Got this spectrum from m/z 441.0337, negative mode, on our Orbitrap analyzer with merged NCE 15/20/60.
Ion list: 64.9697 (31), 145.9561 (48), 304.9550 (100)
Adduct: [M+Cl]-
Formula: C17H19BrN4O3
Name: N-{1-[1-(2-bromo-5-methoxybenzoyl)pyrrolidin-3-yl]-1H-pyrazol-4-yl}acetamide
Smiles: COc1ccc(Br)c(C(=O)N2CCC(n3cc(NC(C)=O)cn3)C2)c1
